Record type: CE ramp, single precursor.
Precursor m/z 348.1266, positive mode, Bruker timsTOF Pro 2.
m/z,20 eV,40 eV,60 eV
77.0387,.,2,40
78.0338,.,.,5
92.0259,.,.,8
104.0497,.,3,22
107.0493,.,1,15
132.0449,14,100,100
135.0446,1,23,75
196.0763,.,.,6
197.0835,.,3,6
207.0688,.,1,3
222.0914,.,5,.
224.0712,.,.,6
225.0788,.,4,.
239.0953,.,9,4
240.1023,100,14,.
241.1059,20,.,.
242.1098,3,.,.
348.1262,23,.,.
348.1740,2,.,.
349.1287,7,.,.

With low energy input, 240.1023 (C15H14NO2+) is the prominent product ion; with high energy input, 132.0449 (C8H6NO+) is.
1. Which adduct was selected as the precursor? [M+H]+
2. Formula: C18H21NO4S
3. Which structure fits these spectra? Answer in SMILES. C(c1cccc(NC(=O)c2ccc(OC)cc2)c1)S(=O)(=O)C(C)C
